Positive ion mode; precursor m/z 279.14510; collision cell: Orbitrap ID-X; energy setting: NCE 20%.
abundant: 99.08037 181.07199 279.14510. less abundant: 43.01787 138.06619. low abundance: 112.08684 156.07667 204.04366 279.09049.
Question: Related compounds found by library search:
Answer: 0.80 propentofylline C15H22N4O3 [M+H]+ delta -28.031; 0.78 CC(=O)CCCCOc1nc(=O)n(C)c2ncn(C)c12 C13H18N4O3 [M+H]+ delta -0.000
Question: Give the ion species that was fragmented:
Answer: [M+H]+
Question: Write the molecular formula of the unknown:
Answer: C13H18N4O3
Question: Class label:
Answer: Organoheterocyclic compounds > Imidazopyrimidines > Purines and purine derivatives
Question: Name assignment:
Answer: pentoxifylline
Question: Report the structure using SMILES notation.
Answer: CC(=O)CCCCn1c(=O)c2c(ncn2C)n(C)c1=O
